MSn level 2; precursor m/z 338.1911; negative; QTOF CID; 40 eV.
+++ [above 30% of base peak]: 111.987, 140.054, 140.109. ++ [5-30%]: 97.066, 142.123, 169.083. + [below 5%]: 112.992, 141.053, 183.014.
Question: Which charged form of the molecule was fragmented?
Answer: [M-H]-
Question: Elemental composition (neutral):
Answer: C17H29N3O2S
Question: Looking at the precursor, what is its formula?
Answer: C17H28N3O2S-
Question: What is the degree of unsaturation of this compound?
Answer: 5
Question: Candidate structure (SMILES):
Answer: CC(C)Cc1ncc(CNC(=O)N(C)CC2CCCCC2O)s1
Question: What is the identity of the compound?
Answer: 1-[(2-hydroxycyclohexyl)methyl]-1-methyl-3-{[2-(2-methylpropyl)-1,3-thiazol-5-yl]methyl}urea
